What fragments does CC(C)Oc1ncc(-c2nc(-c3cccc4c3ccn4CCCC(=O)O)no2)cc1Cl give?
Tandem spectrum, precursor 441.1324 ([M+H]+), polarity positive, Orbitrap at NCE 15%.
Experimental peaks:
dominant, 30-100%: 155.985 198.032
intermediate, 5-30%: 226.098
